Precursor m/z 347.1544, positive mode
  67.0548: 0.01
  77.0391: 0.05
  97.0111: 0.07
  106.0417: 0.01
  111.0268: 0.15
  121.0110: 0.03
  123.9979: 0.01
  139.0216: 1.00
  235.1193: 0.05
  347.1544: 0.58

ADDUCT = [M+H]+
NEUTRAL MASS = 346.1463
FORMULA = C17H22N4O2S
NAME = 1-(3-ethylthiophene-2-carbonyl)-4-(4-methoxypyrimidin-2-yl)-1,4-diazepane
SMILES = CCc1ccsc1C(=O)N1CCCN(c2nccc(OC)n2)CC1
INSTRUMENT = Bruker timsTOF Pro 2
COLLISION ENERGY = stepped 20/40/60 eV
CCS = 174.6
